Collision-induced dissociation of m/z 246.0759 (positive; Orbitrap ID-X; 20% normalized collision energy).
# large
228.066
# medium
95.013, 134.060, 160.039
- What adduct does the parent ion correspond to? [M+H]+
- Formula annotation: C13H11NO4
- SMILES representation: Cc1cccc(C(=O)O)c1NC(=O)c1ccco1
